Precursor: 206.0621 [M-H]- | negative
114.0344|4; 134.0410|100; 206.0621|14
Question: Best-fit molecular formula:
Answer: C11H10FNO2
Question: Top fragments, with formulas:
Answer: 134.0410 C8H5FN-; 114.0344 C8H4N-
Question: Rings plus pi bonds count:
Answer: 7
Question: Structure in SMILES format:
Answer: O=C(O)CCn1ccc2ccc(F)cc21
Question: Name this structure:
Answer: 3-(6-fluoro-1H-indol-1-yl)propanoic acid
Question: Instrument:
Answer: Orbitrap ID-X
Question: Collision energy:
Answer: merged NCE 15/20/60
